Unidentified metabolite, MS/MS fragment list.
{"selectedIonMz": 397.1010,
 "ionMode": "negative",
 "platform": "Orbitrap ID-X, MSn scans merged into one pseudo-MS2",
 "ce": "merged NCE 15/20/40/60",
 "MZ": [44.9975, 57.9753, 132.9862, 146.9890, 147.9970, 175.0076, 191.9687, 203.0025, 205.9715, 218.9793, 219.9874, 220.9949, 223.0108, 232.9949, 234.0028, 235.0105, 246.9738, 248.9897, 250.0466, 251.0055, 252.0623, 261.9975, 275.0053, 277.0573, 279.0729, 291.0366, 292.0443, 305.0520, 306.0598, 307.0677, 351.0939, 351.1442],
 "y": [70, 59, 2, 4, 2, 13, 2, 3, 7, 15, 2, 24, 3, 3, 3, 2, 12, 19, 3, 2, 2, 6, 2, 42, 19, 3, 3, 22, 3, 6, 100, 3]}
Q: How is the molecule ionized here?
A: [M+HCOO]-
Q: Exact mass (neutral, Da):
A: 352.1028
Q: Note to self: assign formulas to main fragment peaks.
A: 351.0939 C15H19N4O2S2-, 307.0677 C13H15N4OS2-, 44.9975 CHO2-
Q: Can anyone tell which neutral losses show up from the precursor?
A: CH2O2 (formic acid from the adduct) to 351.0939
Q: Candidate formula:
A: C15H20N4O2S2
Q: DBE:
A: 8
Q: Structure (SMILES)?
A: CCCCN1CNc2c(C(=O)OCC)sc3nc(SC)nc1c23
